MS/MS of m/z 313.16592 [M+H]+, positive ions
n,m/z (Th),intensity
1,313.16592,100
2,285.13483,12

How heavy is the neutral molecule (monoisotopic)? 312.1586
What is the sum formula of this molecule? C17H20N4O2
Any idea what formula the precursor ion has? C17H21N4O2+
What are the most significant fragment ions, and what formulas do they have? 285.13483 C15H17N4O2+
Parent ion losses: C2H4 (ethylene) to 285.13483
Deduced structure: c1cc(-n2nc3c(OCC)nnc(C)c3c2C)ccc1OCC
Instrument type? Orbitrap ID-X
Which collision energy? 20% (normalized)
